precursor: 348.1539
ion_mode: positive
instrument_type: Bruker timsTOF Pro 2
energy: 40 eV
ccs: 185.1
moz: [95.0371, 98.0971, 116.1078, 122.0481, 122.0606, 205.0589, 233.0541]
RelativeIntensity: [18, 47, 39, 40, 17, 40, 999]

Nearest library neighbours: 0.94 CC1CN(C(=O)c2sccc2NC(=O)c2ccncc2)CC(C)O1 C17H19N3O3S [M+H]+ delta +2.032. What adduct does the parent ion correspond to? [M+H]+. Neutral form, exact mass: 347.1457. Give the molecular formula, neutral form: C15H20F3N3O3. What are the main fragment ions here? 233.0541 C9H8F3N2O2+, 205.0589 C8H8F3N2O+, 98.0971 C6H12N+. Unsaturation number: 6. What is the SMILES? O=C(NCc1ccncc1OCC(F)(F)F)N1CC(C)OC(C)C1. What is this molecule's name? (2R,6S)-2,6-dimethyl-N-{[3-(2,2,2-trifluoroethoxy)pyridin-4-yl]methyl}morpholine-4-carboxamide.
